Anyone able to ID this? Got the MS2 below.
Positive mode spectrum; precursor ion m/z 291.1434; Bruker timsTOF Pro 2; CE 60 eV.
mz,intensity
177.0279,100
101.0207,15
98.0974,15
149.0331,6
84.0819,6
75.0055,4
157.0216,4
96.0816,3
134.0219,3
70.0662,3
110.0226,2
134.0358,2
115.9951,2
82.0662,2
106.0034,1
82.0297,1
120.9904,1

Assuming [M+H]+, what neutral mass results? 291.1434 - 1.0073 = 290.1361 Da.
Mass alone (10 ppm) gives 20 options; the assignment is C12H17F3N4O, error +2.3 ppm, RDBE 5.
Observed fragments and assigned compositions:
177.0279 C6H4F3N2O+, loss of C6H14N2
157.0216 C6H3F2N2O+, loss of C6H15FN2
149.0331 C5H4F3N2+, loss of C7H14N2O
134.0219 C5H3F3N+, loss of C7H15N3O
98.0974 C6H12N+, loss of C6H6F3N3O
96.0816 C6H10N+, loss of C6H8F3N3O
84.0819 C5H10N+, loss of C7H8F3N3O
Identified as CN1CCCC1CNC(=O)c1cn(C)nc1C(F)(F)F (molecular formula C12H17F3N4O).
